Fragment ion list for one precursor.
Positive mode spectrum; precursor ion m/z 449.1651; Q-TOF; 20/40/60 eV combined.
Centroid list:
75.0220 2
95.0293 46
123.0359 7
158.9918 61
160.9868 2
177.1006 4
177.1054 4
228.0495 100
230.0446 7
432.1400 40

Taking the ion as [M+NH4]+, the neutral mass is 449.1651 - 18.0338 = 431.1313 Da.
Taking C21H22FN3O4S from the 210 candidates at 10 ppm (-0.5 ppm error, RDBE 12).
Identify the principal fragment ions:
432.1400 C21H23FN3O4S+, loss of ammonia from the adduct (H3N)
228.0495 C10H11FNO2S+, loss of C11H15N3O2
177.1006 C10H13N2O+, loss of C11H13FN2O3S
158.9918 C6H4FO2S+, loss of C15H22N4O2
95.0293 C6H4F+, loss of C15H22N4O4S
Fragmentation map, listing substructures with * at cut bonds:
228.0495 *C1CCCN1S(=O)(=O)c1ccc(F)cc1
177.1006 *Nc1cccc(N2CCCC2=O)c1
158.9918 *S(=O)(=O)c1ccc(F)cc1
95.0293 *c1ccc(F)cc1
With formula C21H22FN3O4S, the structure that explains the spectrum is O=C(Nc1cccc(N2CCCC2=O)c1)C1CCCN1S(=O)(=O)c1ccc(F)cc1.
